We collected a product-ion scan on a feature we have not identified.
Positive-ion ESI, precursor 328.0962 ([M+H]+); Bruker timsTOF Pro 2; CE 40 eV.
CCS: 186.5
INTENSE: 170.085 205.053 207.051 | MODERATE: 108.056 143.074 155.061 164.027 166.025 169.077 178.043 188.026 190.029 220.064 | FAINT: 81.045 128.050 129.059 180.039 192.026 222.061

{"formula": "C16H14ClN5O", "smiles": "c1cc(C(NC(=O)c2ccnnc2)c2ccn(C)n2)ccc1Cl"}
